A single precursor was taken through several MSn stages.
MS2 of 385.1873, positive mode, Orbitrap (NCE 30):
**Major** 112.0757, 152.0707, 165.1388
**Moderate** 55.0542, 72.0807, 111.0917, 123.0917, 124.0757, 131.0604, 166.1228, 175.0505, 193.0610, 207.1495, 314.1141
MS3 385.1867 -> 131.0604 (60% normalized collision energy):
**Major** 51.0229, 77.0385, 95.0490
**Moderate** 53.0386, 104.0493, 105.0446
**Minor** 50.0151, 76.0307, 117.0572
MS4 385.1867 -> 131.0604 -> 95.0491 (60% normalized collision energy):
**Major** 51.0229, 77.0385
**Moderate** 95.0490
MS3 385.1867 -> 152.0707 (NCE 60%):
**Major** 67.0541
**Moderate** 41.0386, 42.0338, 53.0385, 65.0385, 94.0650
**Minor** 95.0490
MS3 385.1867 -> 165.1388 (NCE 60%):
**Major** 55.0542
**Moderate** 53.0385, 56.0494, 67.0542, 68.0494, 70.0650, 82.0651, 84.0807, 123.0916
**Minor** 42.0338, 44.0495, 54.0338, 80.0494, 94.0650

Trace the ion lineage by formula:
C20H25N4O4+ -(C12H18N2O4)-> C8H7N2+
C20H25N4O4+ -(C12H15N3O2)-> C8H10NO2+
C20H25N4O4+ -(C10H8N2O4)-> C10H17N2+
ADDUCT	[M+H]+
FORMULA	C20H24N4O4
SMILES	O=C(Cn1nc(-c2ccccc2)oc1=O)N1CCCC(C(=O)NCC2CC2)C1
